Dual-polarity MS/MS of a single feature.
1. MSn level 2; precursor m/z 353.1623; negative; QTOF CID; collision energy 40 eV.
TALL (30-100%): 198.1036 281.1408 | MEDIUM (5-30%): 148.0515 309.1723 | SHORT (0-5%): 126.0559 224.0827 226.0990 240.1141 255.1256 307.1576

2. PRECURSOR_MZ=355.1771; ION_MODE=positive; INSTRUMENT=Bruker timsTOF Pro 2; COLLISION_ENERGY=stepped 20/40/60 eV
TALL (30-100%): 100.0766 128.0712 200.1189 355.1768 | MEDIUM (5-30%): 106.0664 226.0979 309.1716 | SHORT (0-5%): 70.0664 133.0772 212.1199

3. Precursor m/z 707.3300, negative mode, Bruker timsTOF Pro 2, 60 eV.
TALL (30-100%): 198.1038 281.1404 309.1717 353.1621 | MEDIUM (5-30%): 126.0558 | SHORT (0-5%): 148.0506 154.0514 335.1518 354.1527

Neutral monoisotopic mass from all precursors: 354.1696 from 353.1623 as [M-H]-, 354.1698 from 355.1771 as [M+H]+, 354.1686 from 707.3300 as [2M-H]-.
- what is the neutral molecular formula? C19H22N4O3
- What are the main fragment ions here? from the [M-H]- precursor, 309.1723 C18H21N4O-, 281.1408 C16H17N4O-, 198.1036 C12H12N3-, 148.0515 C7H6N3O-, 126.0559 C6H8NO2-
- Structure, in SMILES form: O=C(CN1CCCC1C(=O)O)Nc1cc(C2CC2)nn1-c1ccccc1
